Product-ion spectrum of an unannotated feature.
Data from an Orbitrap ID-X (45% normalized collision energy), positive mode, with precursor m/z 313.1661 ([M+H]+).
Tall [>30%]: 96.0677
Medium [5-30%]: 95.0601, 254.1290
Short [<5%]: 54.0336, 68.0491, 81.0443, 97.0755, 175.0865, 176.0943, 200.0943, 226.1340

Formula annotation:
C17H20N4O2
Report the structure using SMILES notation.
CC(=O)Nc1c(OCc2cncn2C)n(C)c2c(C)cccc12
